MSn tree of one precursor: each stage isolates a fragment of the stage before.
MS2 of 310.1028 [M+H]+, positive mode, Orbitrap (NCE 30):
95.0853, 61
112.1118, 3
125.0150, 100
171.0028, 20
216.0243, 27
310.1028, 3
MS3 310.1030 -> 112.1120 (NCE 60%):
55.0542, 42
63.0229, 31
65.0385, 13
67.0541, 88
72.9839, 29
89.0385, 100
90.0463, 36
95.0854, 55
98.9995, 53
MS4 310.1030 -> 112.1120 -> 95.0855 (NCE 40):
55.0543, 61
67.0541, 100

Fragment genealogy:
C16H21ClNOS+ -(C9H7ClOS)-> C7H14N+ -(H3N)-> C7H11+
1. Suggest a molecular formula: C16H20ClNOS
2. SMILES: O=C(CSCc1ccccc1Cl)NC1CC2CCC1C2
